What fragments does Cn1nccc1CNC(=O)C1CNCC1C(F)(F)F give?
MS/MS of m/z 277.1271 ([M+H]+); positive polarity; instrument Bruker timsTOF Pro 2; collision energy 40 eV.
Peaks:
STRONG (30-100%) at m/z 95.0588 95.0619 98.0384 138.0537.
